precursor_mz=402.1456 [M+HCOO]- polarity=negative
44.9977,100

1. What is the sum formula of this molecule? C19H20FN3O3
2. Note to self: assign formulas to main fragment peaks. 44.9977 CHO2-
3. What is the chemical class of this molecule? Organoheterocyclic compounds > Quinolines and derivatives > Quinoline carboxylic acids
4. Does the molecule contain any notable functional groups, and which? carboxylic acid; tertiary amine; aniline nitrogen; benzene ring; pyridine; piperazine; pyrrolidine
5. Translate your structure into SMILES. CN1CC2CC1CN2c1cc2c(cc1F)c(=O)c(C(=O)O)cn2C1CC1
6. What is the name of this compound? Danofloxacin
7. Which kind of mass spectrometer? Orbitrap ID-X
8. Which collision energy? 15% (normalized)
